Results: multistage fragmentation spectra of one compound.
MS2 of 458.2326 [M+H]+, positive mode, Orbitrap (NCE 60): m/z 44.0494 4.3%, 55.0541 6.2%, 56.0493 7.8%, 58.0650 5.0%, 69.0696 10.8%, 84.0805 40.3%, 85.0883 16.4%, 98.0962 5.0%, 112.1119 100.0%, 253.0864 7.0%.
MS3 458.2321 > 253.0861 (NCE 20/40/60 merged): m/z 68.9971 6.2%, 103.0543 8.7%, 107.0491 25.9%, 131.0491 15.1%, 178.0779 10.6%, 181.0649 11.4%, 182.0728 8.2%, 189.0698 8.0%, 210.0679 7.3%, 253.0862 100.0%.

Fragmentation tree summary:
C29H32NO4+ -(C13H19NO)-> C16H13O3+
FORMULA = C29H31NO4
SMILES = CC1=C(c2ccc(O)cc2)C(c2ccc(OCCN3CCCCC3)cc2)Oc2cc(O)ccc21
NAME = rac-Acolbifene
